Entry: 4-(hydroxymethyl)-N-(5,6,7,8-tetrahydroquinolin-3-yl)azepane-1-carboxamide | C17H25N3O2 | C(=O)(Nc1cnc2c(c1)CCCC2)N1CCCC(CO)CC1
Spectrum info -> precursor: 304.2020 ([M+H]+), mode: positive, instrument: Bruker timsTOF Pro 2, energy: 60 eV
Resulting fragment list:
133.040	22
147.056	41
159.056	4
173.072	3
175.087	100
